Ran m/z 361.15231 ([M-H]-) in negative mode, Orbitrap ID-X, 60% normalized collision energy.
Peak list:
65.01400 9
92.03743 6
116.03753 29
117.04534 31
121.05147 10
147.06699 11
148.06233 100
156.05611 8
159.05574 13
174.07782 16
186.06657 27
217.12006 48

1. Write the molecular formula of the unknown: C18H18N8O
2. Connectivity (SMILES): Cn1ncc2c(N3CCN(C(=O)c4ccc5nc[nH]c5c4)CC3)ncnc21
